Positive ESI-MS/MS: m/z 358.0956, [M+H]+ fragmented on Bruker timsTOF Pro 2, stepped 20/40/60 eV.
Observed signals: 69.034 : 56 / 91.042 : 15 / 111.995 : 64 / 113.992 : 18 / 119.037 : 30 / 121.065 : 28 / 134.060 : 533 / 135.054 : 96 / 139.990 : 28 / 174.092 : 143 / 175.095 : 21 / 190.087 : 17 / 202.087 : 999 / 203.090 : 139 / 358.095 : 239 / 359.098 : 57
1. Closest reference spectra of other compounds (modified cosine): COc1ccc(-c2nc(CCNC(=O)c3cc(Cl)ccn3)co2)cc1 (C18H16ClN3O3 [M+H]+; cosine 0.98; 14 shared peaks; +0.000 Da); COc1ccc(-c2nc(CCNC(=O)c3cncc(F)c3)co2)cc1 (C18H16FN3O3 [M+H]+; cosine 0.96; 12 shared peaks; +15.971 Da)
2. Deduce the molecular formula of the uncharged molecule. C18H16ClN3O3
3. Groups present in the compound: amide; methoxy; benzene ring; pyridine; aryl chloride
4. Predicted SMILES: N(CCc1coc(-c2ccc(OC)cc2)n1)C(=O)c1ccc(Cl)cn1
